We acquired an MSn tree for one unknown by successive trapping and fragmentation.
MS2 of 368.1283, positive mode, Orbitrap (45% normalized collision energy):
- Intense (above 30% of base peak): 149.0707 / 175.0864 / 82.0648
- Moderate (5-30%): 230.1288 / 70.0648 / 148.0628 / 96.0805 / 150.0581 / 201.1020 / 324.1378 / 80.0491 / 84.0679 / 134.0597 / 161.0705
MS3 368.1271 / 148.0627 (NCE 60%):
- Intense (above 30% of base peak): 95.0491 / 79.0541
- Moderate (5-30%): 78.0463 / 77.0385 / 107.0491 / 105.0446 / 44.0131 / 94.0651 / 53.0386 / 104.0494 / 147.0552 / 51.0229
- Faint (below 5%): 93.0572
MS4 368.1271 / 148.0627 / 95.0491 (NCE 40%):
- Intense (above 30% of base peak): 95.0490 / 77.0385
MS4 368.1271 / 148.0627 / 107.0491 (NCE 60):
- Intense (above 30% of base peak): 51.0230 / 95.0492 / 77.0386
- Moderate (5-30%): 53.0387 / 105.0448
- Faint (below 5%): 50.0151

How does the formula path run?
C16H22N3O5S+, minus C8H14NO4S gives C8H8N2O+, minus CHN2 gives C7H7O+
adduct	[M+H]+
formula	C16H21N3O5S
smiles	Cc1ccc2oc(N3CCN(CCS(=O)(=O)CC(=O)O)CC3)nc2c1
